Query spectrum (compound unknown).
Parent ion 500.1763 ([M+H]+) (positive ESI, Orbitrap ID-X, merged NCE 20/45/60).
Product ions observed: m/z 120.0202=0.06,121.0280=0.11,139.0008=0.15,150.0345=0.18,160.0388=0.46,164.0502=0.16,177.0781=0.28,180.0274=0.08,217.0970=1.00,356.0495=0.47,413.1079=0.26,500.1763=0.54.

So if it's [M+H]+, the molecule itself is 500.1763 - 1.0073 = 499.1690 Da.
Taking C24H26FN5O4S from the 179 candidates at 5 ppm (+0.1 ppm error, RDBE 14).
Assign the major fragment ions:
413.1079 C20H18FN4O3S+, loss of morpholine (C4H9NO)
356.0495 C17H11FN3O3S+, loss of C7H16N2O
217.0970 C12H13N2O2+, loss of C12H14FN3O2S
121.0280 C7H5O2+, loss of C17H22FN5O2S
The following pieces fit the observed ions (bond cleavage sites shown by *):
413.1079 *CCCNC(=O)c1ccc(OCc2nnc(C(=O)Nc3ccccc3F)s2)cc1
356.0495 *C(=O)c1ccc(OCc2nnc(C(=O)Nc3ccccc3F)s2)cc1
121.0280 *Oc1ccc(C(*)=O)cc1
Structural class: Anilides
Solution: N-(2-FLUOROPHENYL)-5-[(4-{[3-(MORPHOLIN-4-YL)PROPYL]CARBAMOYL}PHENOXY)METHYL]-1,3,4-THIADIAZOLE-2-CARBOXAMIDE (C24H26FN5O4S), SMILES Fc1ccccc1NC(=O)c1nnc(COc2ccc(C(=O)NCCCN3CCOCC3)cc2)s1.
